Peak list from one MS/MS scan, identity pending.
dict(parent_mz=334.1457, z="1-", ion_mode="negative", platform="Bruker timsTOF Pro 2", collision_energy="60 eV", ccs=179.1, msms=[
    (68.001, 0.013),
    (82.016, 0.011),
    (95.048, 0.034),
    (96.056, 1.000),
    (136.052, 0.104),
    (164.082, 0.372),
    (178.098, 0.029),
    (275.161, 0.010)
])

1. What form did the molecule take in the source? [M-H]-
2. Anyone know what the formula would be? C14H21N7OS
3. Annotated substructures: amide; tertiary amine; piperidine
4. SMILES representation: Cc1nc(C)n(CC2CCCCN2CC(=O)Nc2nncs2)n1
